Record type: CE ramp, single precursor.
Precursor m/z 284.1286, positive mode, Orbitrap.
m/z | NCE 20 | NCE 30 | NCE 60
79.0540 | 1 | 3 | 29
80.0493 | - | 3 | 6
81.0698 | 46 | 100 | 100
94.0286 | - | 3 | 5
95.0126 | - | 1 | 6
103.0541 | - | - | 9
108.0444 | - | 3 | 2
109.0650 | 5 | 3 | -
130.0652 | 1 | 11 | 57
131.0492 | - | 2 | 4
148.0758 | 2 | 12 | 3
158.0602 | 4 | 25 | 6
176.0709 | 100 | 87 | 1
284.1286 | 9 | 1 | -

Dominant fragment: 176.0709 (C10H10NO2+) at low energy, 81.0698 (C6H9+) at high energy.
What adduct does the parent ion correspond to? [M+H-H2O]+. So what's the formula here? C17H19NO4. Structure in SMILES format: O=C(NCC(O)c1ccc(-c2ccco2)o1)C1CC=CCC1.
